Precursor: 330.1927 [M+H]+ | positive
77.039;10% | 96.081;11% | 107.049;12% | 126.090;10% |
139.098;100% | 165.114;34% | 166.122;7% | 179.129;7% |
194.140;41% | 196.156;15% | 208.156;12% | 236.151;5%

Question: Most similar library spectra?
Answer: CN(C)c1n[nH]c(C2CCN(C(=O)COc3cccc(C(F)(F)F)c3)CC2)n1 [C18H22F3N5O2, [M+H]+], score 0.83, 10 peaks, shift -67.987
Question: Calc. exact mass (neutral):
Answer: 329.1852
Question: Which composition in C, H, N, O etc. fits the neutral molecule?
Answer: C17H23N5O2
Question: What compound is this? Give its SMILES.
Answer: CN(C)c1n[nH]c(C2CCN(C(=O)COc3ccccc3)CC2)n1
Question: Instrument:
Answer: Bruker timsTOF Pro 2
Question: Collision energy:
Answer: 40 eV
Question: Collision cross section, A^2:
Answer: 170.9
